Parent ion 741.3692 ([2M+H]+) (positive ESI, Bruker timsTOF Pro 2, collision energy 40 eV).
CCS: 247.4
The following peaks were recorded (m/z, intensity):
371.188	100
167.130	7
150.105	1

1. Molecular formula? C20H23FN4O2
2. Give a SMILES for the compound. CC(NC(=O)C1CC12CCOc1ccc(F)cc12)c1nnc2n1CCCC2
